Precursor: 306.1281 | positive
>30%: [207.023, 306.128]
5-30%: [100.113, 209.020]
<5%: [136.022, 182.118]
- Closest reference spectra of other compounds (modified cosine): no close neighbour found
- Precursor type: [M+H]+
- From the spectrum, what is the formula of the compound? C15H19N3O2S
- Substructure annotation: amide; thiophene
- Candidate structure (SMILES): O=C(CCc1nnc(-c2ccsc2)o1)N1CCCCCC1
- Which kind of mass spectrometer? Bruker timsTOF Pro 2
- Collision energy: 20 eV
- Collision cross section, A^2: 174.2
